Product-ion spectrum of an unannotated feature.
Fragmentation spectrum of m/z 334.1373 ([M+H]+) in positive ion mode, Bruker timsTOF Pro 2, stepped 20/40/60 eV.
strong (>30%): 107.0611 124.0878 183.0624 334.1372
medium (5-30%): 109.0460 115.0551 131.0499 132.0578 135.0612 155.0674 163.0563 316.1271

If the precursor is [M+H]+, then M = 334.1373 - 1.0073 = 333.1300 Da.
Formula: C17H17F2N3O2, +3.4 ppm, RDBE 10 (one of 52 candidates at 10 ppm).
Reading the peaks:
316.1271 C17H16F2N3O+, loss of water (H2O)
183.0624 C10H9F2O+, loss of C7H9N3O
163.0563 C7H9F2O2+, loss of C10H9N3
155.0674 C9H9F2+, loss of C8H9N3O2
109.0460 C4H7F2O+, loss of C13H11N3O
Annotated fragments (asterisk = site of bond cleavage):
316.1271 *c1ccccc1CC(C(=O)NC(C)c1cnccn1)C(*)C(F)F
183.0624 *C1Cc2ccccc2OC1C(F)F
Solution: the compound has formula C17H17F2N3O2 and SMILES CC(NC(=O)C1Cc2ccccc2OC1C(F)F)c1cnccn1.
